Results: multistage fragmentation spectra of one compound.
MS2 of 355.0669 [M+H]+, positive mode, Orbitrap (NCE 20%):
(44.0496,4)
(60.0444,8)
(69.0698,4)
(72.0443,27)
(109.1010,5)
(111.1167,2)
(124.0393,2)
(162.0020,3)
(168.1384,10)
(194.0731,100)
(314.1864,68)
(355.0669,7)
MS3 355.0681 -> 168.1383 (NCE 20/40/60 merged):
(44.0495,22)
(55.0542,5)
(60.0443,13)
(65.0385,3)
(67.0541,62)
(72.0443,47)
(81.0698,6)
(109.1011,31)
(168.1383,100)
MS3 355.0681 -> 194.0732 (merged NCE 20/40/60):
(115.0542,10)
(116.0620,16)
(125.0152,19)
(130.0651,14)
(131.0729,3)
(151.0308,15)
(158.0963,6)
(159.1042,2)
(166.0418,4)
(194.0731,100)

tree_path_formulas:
C16H17ClFN2O2S+ -(C5H4FNO2S)-> C11H13ClN+
What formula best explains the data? C16H16ClFN2O2S. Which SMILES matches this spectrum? O=S(=O)(c1cncc(F)c1)N1CCCC1Cc1ccccc1Cl.
